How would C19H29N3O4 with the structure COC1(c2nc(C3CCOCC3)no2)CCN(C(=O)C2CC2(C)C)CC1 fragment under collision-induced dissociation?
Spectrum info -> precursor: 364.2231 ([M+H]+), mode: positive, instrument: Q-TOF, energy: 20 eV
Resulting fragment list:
97.0651 (49) "C6H9O+";
210.1488 (3) "C12H20NO2+";
236.1391 (15) "C12H18N3O2+";
268.1661 (100) "C13H22N3O3+";
332.1968 (7) "C18H26N3O3+";
364.2237 (84) "C19H30N3O4+"
Ion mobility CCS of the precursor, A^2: 185.6
